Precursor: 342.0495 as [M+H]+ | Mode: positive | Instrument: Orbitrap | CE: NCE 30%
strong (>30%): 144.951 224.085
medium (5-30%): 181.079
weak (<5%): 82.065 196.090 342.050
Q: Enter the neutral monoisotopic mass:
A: 341.0423
Q: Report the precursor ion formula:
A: C14H17ClN3OS2+
Q: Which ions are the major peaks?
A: 224.085 C10H14N3OS+, 181.079 C9H13N2S+, 144.951 C5H2ClOS+
Q: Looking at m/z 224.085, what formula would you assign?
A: C10H14N3OS+
Q: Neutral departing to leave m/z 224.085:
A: C4H3ClS
Q: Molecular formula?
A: C14H16ClN3OS2
Q: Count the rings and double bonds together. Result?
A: 8
Q: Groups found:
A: amide; piperidine; thiophene; aryl chloride
Q: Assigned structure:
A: CCc1nnc(C2CCN(C(=O)c3ccc(Cl)s3)CC2)s1
